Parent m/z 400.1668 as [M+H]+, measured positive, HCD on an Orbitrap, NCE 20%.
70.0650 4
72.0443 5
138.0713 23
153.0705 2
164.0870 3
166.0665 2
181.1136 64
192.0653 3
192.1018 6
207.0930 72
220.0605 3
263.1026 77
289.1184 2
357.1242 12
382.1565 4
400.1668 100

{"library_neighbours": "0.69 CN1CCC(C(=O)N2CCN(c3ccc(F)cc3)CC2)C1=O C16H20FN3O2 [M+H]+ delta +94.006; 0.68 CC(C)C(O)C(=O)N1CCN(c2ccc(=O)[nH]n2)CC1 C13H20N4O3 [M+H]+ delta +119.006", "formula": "C21H22FN3O4", "smiles": "CC1(C)Oc2ccc(NC(=O)C(=O)N3CCN(c4ccc(F)cc4)CC3)cc2O1"}
